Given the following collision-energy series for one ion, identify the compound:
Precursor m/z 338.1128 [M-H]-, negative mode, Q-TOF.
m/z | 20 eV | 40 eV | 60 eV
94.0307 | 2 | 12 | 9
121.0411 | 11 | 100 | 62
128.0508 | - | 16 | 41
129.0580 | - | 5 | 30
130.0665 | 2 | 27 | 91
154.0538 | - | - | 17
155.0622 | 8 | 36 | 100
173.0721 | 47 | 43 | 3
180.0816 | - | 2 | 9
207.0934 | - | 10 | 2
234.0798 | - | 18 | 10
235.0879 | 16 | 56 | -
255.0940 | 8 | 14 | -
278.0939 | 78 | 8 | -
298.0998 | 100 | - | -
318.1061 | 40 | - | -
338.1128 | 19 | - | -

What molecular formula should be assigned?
C16H16F3N3O2
Translate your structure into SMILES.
Cc1ccc2cc(C(=O)N3CC(C(N)=O)C(C(F)(F)F)C3)[nH]c2c1
